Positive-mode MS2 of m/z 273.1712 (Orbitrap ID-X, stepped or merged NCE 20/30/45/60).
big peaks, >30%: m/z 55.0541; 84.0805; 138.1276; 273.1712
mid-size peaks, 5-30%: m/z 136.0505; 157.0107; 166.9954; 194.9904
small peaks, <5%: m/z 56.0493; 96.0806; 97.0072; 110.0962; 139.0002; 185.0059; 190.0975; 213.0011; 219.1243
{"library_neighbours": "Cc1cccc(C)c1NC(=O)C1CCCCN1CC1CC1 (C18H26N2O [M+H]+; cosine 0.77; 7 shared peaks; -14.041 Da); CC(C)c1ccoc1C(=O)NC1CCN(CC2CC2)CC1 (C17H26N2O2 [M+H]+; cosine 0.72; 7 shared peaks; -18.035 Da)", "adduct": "[M+H]+", "formula": "C15H20N4O", "fragments": "138.1276 C9H16N+, 136.0505 C6H6N3O+, 110.0962 C7H12N+, 84.0805 C5H10N+, 55.0541 C4H7+", "diagnostic_ions": "84.0805 = tetrahydropyridinium (piperidine type)", "smiles": "O=c1[nH]c2cccnc2n1C1CCCN(CC2CC2)C1"}
